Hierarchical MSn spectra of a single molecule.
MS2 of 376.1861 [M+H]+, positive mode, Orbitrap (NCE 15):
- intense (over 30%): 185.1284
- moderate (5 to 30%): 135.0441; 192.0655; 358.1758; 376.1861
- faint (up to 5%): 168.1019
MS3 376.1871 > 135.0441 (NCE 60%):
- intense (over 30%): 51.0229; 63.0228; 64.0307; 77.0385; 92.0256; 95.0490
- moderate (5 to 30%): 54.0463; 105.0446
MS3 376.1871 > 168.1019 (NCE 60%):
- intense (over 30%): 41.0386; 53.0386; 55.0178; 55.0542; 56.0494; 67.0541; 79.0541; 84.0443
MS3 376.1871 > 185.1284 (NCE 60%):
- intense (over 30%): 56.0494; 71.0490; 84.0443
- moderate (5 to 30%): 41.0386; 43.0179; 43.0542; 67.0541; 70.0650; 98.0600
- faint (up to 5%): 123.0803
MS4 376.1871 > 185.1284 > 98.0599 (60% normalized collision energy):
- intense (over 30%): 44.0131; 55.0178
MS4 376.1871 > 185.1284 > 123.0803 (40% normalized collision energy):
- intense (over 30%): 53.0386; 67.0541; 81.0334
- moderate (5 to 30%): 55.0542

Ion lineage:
C19H26N3O5+ -(C11H19N3O3)-> C8H7O2+
C19H26N3O5+ -(C10H12N2O3)-> C9H14NO2+
C19H26N3O5+ -(C10H9NO3)-> C9H17N2O2+ -(C4H9NO)-> C5H8NO+
C19H26N3O5+ -(C10H9NO3)-> C9H17N2O2+ -(CH6N2O)-> C8H11O+
Q: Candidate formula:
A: C19H25N3O5
Q: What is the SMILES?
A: COc1cccc(C(=O)NCC(=O)NC2CCC(=O)NC2C2CCCO2)c1
Q: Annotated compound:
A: 2-[(3-methoxyphenyl)formamido]-N-[6-oxo-2-(oxolan-2-yl)piperidin-3-yl]acetamide
